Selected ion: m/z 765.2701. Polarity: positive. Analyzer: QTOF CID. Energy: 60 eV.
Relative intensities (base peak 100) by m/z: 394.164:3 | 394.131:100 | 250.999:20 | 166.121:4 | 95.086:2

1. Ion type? [2M+Na]+
2. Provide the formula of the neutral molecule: C17H25NO6S
3. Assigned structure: N(C1C(C)C(OC)C1(C)C)S(=O)(=O)c1ccc(OC)cc1CC(=O)O
